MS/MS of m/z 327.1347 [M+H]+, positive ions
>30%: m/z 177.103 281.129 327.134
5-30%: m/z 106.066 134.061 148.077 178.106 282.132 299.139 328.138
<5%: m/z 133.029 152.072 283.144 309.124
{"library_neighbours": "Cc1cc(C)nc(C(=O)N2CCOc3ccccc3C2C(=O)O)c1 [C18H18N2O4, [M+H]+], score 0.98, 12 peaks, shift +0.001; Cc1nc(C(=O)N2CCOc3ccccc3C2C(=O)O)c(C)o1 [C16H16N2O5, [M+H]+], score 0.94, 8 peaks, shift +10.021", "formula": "C18H18N2O4", "fragments": "281.129 C17H17N2O2+; 177.103 C10H13N2O+; 148.077 C9H10NO+", "groups": "carboxylic acid, amide, benzene ring, pyridine", "smiles": "Cc1cnc(C(=O)N2CCOc3ccccc3C2C(=O)O)cc1C", "instrument": "Bruker timsTOF Pro 2", "collision_energy": "20 eV", "ccs": "175.8"}
